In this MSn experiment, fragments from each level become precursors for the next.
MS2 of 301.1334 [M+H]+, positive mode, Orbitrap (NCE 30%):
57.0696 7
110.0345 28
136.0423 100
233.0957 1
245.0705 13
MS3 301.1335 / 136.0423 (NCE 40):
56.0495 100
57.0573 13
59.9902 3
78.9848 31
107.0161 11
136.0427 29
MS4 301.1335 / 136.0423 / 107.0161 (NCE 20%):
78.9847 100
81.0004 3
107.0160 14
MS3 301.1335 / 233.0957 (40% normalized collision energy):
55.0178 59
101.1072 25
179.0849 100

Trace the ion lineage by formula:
C12H21N4O3S+, minus C8H11N3O gives C4H10NO2S+, minus CH3N gives C3H7O2S+
formula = C12H20N4O3S
smiles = CC(C)(C)n1cc(NC(=O)N2CCS(=O)(=O)CC2)cn1
